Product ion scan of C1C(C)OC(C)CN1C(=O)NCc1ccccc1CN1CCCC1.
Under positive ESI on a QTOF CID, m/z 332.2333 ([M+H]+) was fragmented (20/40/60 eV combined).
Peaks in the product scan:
84.0458  4 C4H6NO+; 91.0553  5 C7H7+; 105.0710  10 C8H9+; 118.0660  5 C8H8N+; 119.0502  4 C8H7O+; 142.0872  5 C7H12NO2+; 146.0609  27 C9H8NO+; 174.1288  6 C12H16N+; 217.1346  100 C13H17N2O+; 332.2340  29 C19H30N3O2+
